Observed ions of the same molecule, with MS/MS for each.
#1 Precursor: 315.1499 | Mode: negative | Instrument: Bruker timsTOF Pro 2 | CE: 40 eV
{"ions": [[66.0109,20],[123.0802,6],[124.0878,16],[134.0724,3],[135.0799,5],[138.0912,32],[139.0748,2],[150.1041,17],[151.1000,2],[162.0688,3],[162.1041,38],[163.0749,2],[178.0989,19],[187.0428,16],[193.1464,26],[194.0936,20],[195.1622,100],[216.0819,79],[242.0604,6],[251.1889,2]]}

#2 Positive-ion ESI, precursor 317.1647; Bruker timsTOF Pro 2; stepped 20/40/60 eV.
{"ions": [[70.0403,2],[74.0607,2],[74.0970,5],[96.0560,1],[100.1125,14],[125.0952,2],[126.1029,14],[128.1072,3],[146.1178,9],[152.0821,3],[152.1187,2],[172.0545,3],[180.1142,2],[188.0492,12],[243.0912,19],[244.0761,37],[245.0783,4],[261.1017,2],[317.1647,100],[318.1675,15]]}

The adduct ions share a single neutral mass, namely 316.1572 from 315.1499 as [M-H]-, 316.1574 from 317.1647 as [M+H]+.
Which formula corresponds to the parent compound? C13H24N4O3S. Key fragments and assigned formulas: from the [M-H]- precursor, 242.0604 C9H12N3O3S-, 216.0819 C8H14N3O2S-, 124.0878 C6H10N3-, 66.0109 C2N3-. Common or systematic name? 2-[(3-tert-butyl-1H-1,2,4-triazol-5-yl)sulfonyl]-N-(2-methylpropyl)propanamide. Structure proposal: CC(C)CNC(=O)C(C)S(=O)(=O)c1nc(C(C)(C)C)n[nH]1.
